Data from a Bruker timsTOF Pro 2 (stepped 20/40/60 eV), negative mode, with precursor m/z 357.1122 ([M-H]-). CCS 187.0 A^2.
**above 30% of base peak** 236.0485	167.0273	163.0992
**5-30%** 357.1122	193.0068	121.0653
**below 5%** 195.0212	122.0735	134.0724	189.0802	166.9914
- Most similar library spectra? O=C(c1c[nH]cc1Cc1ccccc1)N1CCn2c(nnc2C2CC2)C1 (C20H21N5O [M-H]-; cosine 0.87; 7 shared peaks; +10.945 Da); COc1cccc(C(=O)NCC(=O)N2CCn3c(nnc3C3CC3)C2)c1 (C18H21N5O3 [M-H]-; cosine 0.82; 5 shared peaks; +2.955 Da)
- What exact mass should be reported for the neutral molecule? 358.1197
- Formula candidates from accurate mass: C18H19ClN4O2 (-0.5 ppm), C16H23O7P (+3.7 ppm), C10H17F3N6O5 (-5.0 ppm), C16H20F2N2O3S (+9.0 ppm), C15H23ClN4O2S (-9.9 ppm); 94 CHNOPSFCl formulas within 10 ppm
- Molecular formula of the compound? C18H19ClN4O2
- Determine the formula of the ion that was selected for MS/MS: C18H18ClN4O2-
- Main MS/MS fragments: 236.0485 C12H11ClNO2-; 193.0068 C10H6ClO2-; 167.0273 C9H8ClO-; 163.0992 C8H11N4-; 121.0653 C8H9O-
- Predicted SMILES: O=C(C1CCOc2ccc(Cl)cc21)N1CCn2c(nnc2C2CC2)C1
- Compound: 7-(6-chloro-3,4-dihydro-2H-1-benzopyran-4-carbonyl)-3-cyclopropyl-5H,6H,7H,8H-[1,2,4]triazolo[4,3-a]pyrazine
